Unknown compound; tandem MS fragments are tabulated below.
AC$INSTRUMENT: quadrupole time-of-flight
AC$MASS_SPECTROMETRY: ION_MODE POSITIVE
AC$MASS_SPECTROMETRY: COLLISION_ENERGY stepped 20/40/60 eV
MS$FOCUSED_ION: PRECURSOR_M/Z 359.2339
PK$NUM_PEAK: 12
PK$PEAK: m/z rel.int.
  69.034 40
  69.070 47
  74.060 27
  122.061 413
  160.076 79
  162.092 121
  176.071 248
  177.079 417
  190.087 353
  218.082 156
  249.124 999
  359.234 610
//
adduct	[M+H]+
formula	C21H30N2O3
smiles	CN(C(=O)COc1ccc(N2CCCC2=O)cc1)C1CCCCCCC1
